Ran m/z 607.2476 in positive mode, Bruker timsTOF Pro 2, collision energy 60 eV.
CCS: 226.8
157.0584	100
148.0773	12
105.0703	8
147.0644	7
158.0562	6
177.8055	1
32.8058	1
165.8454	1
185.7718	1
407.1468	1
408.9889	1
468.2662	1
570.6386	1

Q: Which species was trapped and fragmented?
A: [2M+H]+
Q: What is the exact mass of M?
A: 303.1195
Q: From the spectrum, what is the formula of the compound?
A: C13H16F3N3O2
Q: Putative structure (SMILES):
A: O=C(CNC(=O)NCCc1ccccc1)NCC(F)(F)F
